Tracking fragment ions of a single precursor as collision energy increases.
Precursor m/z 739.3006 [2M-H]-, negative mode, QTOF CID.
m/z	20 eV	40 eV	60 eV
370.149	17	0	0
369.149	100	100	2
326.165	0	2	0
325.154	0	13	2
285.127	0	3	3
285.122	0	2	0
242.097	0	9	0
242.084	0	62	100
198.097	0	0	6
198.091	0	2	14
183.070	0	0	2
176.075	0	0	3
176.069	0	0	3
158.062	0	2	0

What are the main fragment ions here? 325.154 C19H21N2O3-; 198.091 C13H12NO-
Anyone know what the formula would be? C20H22N2O5
Propose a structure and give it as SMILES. c1ccc(OC)cc1Nc1ccccc1C(=O)N1CCOC(CC(=O)O)C1
Substance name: 2-(4-{2-[(3-methoxyphenyl)amino]benzoyl}morpholin-2-yl)acetic acid
